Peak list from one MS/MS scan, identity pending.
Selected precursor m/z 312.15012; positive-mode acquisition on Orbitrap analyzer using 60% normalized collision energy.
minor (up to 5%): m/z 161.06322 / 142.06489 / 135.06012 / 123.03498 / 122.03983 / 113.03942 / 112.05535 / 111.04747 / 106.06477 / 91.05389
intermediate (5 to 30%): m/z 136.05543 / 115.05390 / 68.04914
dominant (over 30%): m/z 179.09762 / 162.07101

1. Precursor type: [M+H]+
2. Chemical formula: C18H18FN3O
3. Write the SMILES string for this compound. Cc1cccc(NC(=O)N(C2=NCCC2)c2cccc(F)c2)c1
